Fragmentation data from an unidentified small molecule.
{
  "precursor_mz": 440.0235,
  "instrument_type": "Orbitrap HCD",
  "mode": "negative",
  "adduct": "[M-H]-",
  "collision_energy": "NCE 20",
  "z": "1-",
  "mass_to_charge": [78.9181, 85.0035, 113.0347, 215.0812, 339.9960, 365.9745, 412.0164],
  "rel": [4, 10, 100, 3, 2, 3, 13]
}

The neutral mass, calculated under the [M-H]- assumption, is 440.0235 + 1.0073 = 441.0308 Da.
Elemental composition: C20H16BrN3O4, -3.7 ppm, RDBE 14.
Main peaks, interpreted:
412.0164 C20H15BrNO4-, loss of nitrogen (N2)
365.9745 C18H9BrNO3-, loss of C2H6N2O
113.0347 C4H5N2O2-, loss of C16H10BrNO2
85.0035 C2HN2O2-, loss of C18H14BrNO2
78.9181 Br-, loss of C20H15N3O4; bromide
Pieces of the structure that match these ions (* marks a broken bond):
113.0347 *NN=C(*)C(=O)OCC
The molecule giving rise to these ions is CCOC(=O)C1=NNC2(c3ccccc3)C(=O)N(c3cccc(Br)c3)C(=O)C12 (C20H16BrN3O4).
